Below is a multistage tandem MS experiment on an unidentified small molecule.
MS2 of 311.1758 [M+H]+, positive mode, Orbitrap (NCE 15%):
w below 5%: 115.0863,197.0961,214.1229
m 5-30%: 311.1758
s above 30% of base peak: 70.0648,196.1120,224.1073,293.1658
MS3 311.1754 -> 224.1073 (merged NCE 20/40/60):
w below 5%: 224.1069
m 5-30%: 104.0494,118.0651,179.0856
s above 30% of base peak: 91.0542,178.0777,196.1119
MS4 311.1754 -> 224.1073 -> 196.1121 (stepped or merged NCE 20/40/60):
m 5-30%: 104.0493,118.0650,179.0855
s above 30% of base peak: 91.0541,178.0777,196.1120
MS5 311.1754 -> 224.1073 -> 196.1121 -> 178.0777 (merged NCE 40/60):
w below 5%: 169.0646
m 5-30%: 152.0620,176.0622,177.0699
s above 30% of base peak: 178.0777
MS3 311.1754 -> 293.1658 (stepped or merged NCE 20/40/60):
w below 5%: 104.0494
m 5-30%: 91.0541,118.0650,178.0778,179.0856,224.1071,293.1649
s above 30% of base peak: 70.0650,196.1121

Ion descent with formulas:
C19H23N2O2+ -(C4H9NO)-> C15H14NO+ -(CO)-> C14H14N+ -(H4N)-> C14H10+
C19H23N2O2+ -(H2O)-> C19H21N2O+
Give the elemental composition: C19H22N2O2. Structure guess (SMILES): O=C(NC(c1ccccc1)C(O)c1ccccc1)C1CCCN1.
